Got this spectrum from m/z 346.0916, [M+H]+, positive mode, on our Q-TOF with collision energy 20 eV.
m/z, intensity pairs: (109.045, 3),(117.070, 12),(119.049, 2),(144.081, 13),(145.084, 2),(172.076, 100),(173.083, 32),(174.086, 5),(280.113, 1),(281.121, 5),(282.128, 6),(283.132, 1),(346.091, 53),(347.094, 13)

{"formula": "C18H16FNO3S", "smiles": "c1cc(C)ccc1-c1nc(CS(=O)(=O)Cc2cccc(F)c2)co1"}
